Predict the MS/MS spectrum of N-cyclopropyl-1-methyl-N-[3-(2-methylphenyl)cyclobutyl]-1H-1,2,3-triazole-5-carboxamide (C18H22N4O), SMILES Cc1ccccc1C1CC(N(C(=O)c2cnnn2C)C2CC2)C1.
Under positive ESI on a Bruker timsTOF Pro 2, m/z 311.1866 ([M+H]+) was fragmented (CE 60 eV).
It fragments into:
peakList <- data.frame(mz_values = c(151.0624, 145.1019, 143.0861, 130.0781, 129.0704, 128.0627, 127.0549, 126.0669, 117.0705, 115.0548, 110.0720, 105.0704, 103.0545, 91.0548, 84.0566, 83.0486, 79.0551, 77.0395),
  intensity_values = c(0.03, 0.06, 0.07, 0.58, 0.58, 0.32, 0.09, 0.06, 0.29, 0.68, 0.04, 1.00, 0.14, 0.36, 0.11, 0.02, 0.13, 0.13))
